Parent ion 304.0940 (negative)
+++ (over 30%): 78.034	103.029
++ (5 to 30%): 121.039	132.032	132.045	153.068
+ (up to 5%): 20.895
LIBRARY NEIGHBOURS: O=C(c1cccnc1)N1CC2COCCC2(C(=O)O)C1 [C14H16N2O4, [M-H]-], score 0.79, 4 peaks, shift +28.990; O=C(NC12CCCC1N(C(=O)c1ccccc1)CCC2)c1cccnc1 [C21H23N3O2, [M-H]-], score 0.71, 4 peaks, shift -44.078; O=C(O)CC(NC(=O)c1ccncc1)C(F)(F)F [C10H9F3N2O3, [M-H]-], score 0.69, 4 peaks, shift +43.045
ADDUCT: [M-H]-
FORMULA: C14H15N3O5
SMILES: C(C)(C)N1C(=O)CC(NC(=O)c2ccc(C(=O)O)nc2)C1=O
NAME: 5-{[2,5-dioxo-1-(propan-2-yl)pyrrolidin-3-yl]carbamoyl}pyridine-2-carboxylic acid
INSTRUMENT: Bruker timsTOF Pro 2
COLLISION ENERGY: 60 eV
CCS: 181.4
